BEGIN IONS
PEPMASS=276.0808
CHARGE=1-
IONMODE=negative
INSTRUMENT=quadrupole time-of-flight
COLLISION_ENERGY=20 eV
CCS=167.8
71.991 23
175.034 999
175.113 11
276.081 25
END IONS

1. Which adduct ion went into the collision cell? [M-H]-
2. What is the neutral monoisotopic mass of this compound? 277.0885
3. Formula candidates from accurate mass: C13H15N3O2S (-1.5 ppm), C15H16ClNO2 (+4.0 ppm), C13H12FN3O3 (+6.5 ppm), C8H10F3N7O (-6.6 ppm); 33 CHNOPSFCl formulas within 10 ppm
4. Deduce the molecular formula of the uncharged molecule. C13H15N3O2S
5. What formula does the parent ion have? C13H14N3O2S-
6. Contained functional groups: alcohol; urea; benzene ring; thiazole
7. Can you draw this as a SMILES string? CC(CO)NC(=O)Nc1ncc(-c2ccccc2)s1
